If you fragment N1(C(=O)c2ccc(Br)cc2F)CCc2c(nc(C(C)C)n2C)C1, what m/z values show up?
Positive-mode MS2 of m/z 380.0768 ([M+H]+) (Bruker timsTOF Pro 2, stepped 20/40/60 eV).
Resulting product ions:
strong (>30%): 380.0775 [C17H20BrFN3O+] 200.9356 [C7H3BrFO+]
medium (5-30%): 172.9404 [C6H3BrF+] 151.1236
weak (<5%): 163.1240 136.0999 [C8H12N2+] 135.0921 [C8H11N2+]
Ion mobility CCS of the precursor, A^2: 186.6
